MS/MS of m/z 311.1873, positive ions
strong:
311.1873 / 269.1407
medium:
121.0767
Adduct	[M+H]+
Neutral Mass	310.1794
Candidate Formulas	C18H22N4O (+2.1 ppm), C18H30S2 (+3.6 ppm), C14H30O5S (-4.4 ppm), C17H26O5 (+6.4 ppm), C11H27N4O4P (+9.8 ppm); 24 CHNOPSFCl formulas within 10 ppm
Formula	C18H22N4O
Fragments	269.1407 C15H17N4O+, 121.0767 C7H9N2+
Neutral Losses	C3H6 (propene) to 269.1407
Rdbe	10
Smiles	CC(C)N(C)c1ccc(CNc2ccc3c(c2)C(=O)NC3)cn1
Instrument	Bruker timsTOF Pro 2
Collision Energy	20 eV
Ccs	178.7
